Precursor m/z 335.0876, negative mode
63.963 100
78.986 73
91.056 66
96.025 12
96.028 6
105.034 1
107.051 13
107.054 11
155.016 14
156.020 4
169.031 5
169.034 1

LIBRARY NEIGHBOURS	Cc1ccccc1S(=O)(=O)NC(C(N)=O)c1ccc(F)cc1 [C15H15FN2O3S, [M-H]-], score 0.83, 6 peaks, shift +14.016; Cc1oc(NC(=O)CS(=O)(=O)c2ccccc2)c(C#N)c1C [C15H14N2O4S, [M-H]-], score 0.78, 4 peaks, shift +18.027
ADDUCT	[M-H]-
CANDIDATE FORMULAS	C11H20F3O6P (-0.2 ppm), C16H17FN2O3S (+1.4 ppm), C12H19ClFN4O2P (+9.1 ppm); 93 CHNOPSFCl formulas within 10 ppm
FORMULA	C16H17FN2O3S
PRECURSOR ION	C16H16FN2O3S-
SMILES	Cc1ccc(S(=O)(=O)CC(C)NC(=O)c2ccncc2F)cc1
INSTRUMENT	Bruker timsTOF Pro 2
COLLISION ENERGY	60 eV
CCS	170.2
